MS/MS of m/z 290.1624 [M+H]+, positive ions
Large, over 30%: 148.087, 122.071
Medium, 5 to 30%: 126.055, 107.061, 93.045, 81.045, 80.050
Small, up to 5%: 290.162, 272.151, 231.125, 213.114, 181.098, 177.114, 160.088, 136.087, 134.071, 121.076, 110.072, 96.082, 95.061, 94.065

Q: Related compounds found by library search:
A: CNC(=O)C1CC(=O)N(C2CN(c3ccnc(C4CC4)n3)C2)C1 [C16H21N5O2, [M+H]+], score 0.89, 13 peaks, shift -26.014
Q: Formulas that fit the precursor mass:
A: C9H22F3N5S (+1.1 ppm), C14H19N5O2 (+4.3 ppm), C9H20ClN9 (+7.3 ppm), C9H17F2N9 (-8.2 ppm); 15 CHNOPSFCl formulas within 10 ppm
Q: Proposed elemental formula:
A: C14H19N5O2
Q: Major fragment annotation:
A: 148.087 C8H10N3+; 126.055 C6H8NO2+; 122.071 C6H8N3+; 121.076 C7H9N2+; 107.061 C6H7N2+; 93.045 C5H5N2+; 81.045 C4H5N2+; 80.050 C5H6N+
Q: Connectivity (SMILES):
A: CNC(=O)C1CC(=O)N(C2CN(c3ccnc(C)n3)C2)C1
Q: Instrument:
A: Bruker timsTOF Pro 2
Q: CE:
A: 40 eV
